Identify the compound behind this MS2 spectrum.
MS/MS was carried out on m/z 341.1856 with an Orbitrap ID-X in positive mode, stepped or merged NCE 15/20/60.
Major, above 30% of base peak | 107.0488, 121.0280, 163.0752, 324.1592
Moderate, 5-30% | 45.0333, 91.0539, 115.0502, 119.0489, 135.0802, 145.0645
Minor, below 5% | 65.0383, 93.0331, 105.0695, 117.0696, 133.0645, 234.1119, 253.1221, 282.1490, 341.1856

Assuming [M+H]+, subtracting the adduct gives 341.1856 - 1.0073 = 340.1783 Da for the neutral.
Entry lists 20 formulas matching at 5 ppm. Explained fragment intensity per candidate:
C20H24N2O3 -1.1 ppm, 100%
C15H25ClN6O +1.4 ppm, 62%
C14H25N6O2P +1.9 ppm, 82%
C13H21FN8O2 +3.4 ppm, 82%
C17H25FN2O4 -4.4 ppm, 100%
Tie-break: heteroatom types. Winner C20H24N2O3 (-1.1 ppm, RDBE 10); runner-up C17H25FN2O4 needs more element kinds.
Going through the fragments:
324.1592 C20H22NO3+, loss of ammonia (H3N)
163.0752 C10H11O2+, loss of C10H14N2O
121.0280 C7H5O2+, loss of C13H20N2O
107.0488 C7H7O+, loss of C13H18N2O2
91.0539 C7H7+, loss of C13H18N2O3; benzyl/tropylium
Taken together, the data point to CCCOc1ccccc1C(=O)N(CCC(N)=O)Cc1ccccc1 (C20H24N2O3).
